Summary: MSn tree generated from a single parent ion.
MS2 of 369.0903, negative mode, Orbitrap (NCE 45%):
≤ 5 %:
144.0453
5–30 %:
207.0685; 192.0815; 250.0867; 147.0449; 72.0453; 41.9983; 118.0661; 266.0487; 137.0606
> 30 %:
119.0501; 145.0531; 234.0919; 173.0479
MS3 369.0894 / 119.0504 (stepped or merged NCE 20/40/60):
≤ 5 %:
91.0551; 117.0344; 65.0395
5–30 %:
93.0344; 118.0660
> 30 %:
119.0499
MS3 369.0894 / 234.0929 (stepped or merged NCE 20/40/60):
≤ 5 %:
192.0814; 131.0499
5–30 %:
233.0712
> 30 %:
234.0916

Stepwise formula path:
C19H17N2O4S-, minus C3H5NO3S gives C16H12NO-
{"adduct": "[M-H]-", "formula": "C19H18N2O4S", "smiles": "CCC(=O)NS(=O)(=O)c1ccc(-c2c(-c3ccccc3)noc2C)cc1", "name": "Parecoxib"}
